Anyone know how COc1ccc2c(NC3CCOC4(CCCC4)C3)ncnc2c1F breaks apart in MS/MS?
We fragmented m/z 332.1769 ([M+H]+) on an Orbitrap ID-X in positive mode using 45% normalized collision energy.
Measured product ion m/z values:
194.0723:999[C9H9FN3O+] 220.0882:678[C11H11FN3O+] 232.0881:490[C12H11FN3O+] 114.0911:302[C6H12NO+] 55.0540:187[C4H7+] 250.0986:154[C12H13FN3O2+] 67.0539:148[C5H7+] 109.1009:123[C8H13+] 93.0696:116[C7H9+] 85.0644:106[C5H9O+] 79.0539:91[C6H7+] 165.0543:89
